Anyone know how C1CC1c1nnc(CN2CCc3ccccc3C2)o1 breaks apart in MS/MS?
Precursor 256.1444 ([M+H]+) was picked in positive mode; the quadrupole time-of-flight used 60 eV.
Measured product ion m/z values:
strong (>30%): 91.0550 105.0705 115.0550 117.0709 119.0863 130.0658 131.0731 144.0814 146.0971
medium (5-30%): 77.0388 79.0544 103.0553
Ion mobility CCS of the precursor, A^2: 163.2
